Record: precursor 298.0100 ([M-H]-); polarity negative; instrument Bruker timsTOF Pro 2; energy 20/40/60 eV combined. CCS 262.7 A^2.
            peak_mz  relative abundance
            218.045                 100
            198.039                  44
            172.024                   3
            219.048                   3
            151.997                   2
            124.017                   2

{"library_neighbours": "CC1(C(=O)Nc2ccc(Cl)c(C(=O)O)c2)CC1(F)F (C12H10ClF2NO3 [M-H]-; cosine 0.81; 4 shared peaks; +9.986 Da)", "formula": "C13H11ClFNO2S", "fragments": "218.045 C12H9FNS-; 198.039 C12H8NS-", "smiles": "CC(C)(C(=O)O)c1csc(-c2c(F)cccc2Cl)n1"}
